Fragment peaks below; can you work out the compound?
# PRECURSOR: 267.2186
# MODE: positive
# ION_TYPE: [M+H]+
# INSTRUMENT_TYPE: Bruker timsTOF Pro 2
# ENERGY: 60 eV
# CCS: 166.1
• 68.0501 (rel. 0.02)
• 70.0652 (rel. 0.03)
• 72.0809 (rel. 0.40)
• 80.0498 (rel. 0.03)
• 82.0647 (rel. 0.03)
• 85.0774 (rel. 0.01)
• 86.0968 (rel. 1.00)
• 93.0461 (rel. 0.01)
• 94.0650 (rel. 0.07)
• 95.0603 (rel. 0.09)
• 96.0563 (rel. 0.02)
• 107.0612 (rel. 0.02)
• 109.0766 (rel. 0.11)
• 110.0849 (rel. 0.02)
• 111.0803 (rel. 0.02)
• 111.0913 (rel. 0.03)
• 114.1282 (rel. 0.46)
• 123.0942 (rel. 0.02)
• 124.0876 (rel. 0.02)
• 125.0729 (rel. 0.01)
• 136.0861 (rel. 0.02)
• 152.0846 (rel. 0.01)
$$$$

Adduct [M+H]+ -> M = 267.2186 - 1.0073 = 266.2113 Da
Even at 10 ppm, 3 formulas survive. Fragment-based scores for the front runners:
C11H27FN4O2 -1.8 ppm, 78%
C14H26N4O +2.5 ppm, 98%
C7H23FN10 +8.3 ppm, 79%
C14H26N4O (+2.5 ppm, RDBE 4) gives the best fit to the product ions.
Proposed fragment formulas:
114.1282 C7H16N+, loss of C7H11N3O
111.0913 C6H11N2+, loss of C8H16N2O
109.0766 C6H9N2+, loss of C8H18N2O
95.0603 C5H7N2+, loss of C9H20N2O
94.0650 C6H8N+, loss of C8H19N3O
86.0968 C5H12N+, loss of C9H15N3O
72.0809 C4H10N+, loss of C10H17N3O
Compound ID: 2-(dipropylamino)-N-(1,3,5-trimethyl-1H-pyrazol-4-yl)acetamide; molecular formula C14H26N4O; SMILES CCCN(CCC)CC(=O)Nc1c(C)nn(C)c1C
